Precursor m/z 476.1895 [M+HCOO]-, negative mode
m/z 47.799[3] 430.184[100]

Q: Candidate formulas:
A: C24H27F2NO4 (+1.1 ppm), C13H31Cl2N9O3 (-3.2 ppm), C12H30FN9O3S2 (+3.7 ppm), C19H27F6NO3 (+4.1 ppm); 63 CHNOPSFCl formulas within 5 ppm
Q: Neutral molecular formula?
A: C24H27F2NO4
Q: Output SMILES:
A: Fc1cc(C2C(C(=O)OCC3CCCO3)=C(C)NC3=C2C(=O)CC(C)(C)C3)ccc1F
Q: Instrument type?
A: Orbitrap ID-X
Q: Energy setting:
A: NCE 20%
